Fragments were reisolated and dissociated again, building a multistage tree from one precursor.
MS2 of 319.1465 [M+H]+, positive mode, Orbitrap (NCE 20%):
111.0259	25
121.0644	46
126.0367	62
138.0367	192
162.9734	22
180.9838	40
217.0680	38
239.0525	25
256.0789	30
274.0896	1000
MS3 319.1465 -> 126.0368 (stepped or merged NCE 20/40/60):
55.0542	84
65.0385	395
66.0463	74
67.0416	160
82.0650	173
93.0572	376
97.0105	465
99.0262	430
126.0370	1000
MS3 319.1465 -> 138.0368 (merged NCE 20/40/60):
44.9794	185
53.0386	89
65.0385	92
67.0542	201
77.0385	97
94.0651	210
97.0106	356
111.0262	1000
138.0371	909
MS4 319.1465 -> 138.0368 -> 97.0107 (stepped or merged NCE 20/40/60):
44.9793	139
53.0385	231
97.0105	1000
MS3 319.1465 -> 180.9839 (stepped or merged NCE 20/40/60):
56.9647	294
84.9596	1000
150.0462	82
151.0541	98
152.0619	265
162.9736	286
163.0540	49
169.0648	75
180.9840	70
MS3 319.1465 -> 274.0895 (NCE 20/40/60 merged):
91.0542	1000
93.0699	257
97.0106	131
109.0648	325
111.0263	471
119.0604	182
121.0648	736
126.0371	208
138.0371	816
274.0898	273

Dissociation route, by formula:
C17H23N2O2S+ -(C11H15NO2)-> C6H8NS+
C17H23N2O2S+ -(C10H15NO2)-> C7H8NS+ -(C2H3N)-> C5H5S+
C17H23N2O2S+ -(C2H7N)-> C15H16NO2S+
Question: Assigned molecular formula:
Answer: C17H22N2O2S
Question: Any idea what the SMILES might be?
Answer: Cc1ccccc1OCC(=O)NCC(c1cccs1)N(C)C
